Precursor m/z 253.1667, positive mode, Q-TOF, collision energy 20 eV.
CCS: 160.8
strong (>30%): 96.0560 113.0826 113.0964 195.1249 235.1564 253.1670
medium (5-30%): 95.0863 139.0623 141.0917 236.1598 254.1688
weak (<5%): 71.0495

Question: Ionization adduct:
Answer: [M+H]+
Question: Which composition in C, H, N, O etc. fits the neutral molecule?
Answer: C12H20N4O2
Question: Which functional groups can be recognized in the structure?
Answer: amide
Question: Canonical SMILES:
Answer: O1CCCC(C(=O)NCc2ncn(C)n2)C1CC
